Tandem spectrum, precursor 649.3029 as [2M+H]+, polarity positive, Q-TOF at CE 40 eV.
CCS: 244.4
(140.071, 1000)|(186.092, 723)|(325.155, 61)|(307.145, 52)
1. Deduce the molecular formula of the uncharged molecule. C19H20N2O3
2. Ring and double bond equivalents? 11
3. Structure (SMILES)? O=C(CCC1CCC(=O)N1)Nc1cccc(Oc2ccccc2)c1
4. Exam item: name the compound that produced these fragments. 3-(5-oxopyrrolidin-2-yl)-N-(3-phenoxyphenyl)propanamide
